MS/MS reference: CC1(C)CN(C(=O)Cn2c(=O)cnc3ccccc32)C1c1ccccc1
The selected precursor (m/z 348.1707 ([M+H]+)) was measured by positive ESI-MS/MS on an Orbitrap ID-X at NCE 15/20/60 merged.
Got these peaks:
mz_array = [131.060, 145.101, 159.055, 162.128, 187.050, 348.170];
intensity_array = [95, 6, 20, 3, 100, 4];
